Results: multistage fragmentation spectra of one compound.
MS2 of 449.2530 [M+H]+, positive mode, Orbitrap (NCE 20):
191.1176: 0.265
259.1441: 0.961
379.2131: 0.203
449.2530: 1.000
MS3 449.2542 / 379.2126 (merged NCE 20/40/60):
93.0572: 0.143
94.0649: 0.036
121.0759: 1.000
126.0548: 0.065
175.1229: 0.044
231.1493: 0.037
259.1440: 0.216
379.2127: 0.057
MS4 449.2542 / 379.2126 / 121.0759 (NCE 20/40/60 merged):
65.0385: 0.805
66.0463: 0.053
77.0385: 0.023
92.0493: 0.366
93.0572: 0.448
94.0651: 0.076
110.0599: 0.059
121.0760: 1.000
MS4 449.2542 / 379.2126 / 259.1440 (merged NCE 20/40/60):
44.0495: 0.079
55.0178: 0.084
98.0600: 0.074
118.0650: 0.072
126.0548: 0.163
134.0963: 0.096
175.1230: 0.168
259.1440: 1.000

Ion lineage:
C26H33N4O3+, minus C4H6O gives C22H27N4O2+, minus C15H18N2O2 gives C7H9N2+
C26H33N4O3+, minus C4H6O gives C22H27N4O2+, minus C7H8N2 gives C15H19N2O2+
1. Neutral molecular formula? C26H32N4O3
2. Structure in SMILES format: c1c(NC(=O)C(C)C)cccc1N1CC(C(=O)N2CCN(c3cccc(C)c3)CC2)CC1=O
3. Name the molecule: 2-METHYL-N-(3-{4-[4-(3-METHYLPHENYL)PIPERAZINE-1-CARBONYL]-2-OXOPYRROLIDIN-1-YL}PHENYL)PROPANAMIDE
